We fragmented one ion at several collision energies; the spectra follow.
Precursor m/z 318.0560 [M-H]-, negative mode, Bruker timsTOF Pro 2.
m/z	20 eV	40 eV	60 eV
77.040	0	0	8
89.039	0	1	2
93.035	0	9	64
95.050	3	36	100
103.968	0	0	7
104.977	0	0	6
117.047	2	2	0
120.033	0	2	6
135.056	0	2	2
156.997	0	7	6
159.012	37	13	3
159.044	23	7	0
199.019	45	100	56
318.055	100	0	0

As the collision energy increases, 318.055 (C14H12N3O4S-) gives way to 95.050 (C6H7O-) as the dominant ion.
Q: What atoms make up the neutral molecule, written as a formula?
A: C14H13N3O4S
Q: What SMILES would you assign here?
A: Cc1cc(S(=O)(=O)Nc2nnc(-c3ccccc3)o2)c(C)o1
Q: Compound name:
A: 2,5-dimethyl-N-(5-phenyl-1,3,4-oxadiazol-2-yl)furan-3-sulfonamide
